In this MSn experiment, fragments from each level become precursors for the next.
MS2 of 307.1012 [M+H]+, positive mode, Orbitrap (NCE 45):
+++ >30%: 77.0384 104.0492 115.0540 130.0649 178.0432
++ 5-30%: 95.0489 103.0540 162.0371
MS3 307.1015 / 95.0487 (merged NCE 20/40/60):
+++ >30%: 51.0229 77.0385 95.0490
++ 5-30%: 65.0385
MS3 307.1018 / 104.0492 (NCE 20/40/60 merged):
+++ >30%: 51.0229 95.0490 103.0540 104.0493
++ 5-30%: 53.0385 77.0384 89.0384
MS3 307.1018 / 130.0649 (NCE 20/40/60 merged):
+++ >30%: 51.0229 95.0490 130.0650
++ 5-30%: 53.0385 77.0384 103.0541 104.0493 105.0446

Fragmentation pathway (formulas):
C17H15N4S+, minus C8H7N3S gives C9H8N+
Based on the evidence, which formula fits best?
C17H14N4S
What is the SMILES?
C1=C(c2ccccc2)Sc2nnc(-c3ccccc3)n2NC1
